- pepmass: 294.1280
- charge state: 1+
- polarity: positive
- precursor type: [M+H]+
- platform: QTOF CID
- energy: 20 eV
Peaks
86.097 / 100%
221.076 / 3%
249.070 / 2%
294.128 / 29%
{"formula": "C14H19N3O2S", "smiles": "COc1ccc2nc(NC(=O)C(C)(C)N(C)C)sc2c1"}
